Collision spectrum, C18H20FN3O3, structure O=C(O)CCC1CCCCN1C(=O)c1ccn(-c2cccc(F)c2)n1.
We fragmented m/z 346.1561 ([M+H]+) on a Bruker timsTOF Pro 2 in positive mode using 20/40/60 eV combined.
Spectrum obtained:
107.030 / 26; 134.041 / 125; 140.108 / 25 (C8H14NO+); 141.046 / 27; 160.044 / 57 (C9H5FN2+); 189.046 / 999 (C10H6FN2O+); 328.146 / 67 (C18H19FN3O2+); 346.157 / 179 (C18H21FN3O3+)
CCS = 181.3
